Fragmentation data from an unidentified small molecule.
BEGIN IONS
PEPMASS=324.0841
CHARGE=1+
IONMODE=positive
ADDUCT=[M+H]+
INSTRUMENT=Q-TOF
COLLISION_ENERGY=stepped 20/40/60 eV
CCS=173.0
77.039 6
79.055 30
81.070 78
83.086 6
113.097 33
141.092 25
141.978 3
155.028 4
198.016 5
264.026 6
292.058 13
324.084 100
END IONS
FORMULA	C14H17N3O2S2
GROUPS	amide; methoxy; thiophene
SMILES	COCCC1(C(=O)Nc2nc(-c3ccsc3)ns2)CCC1
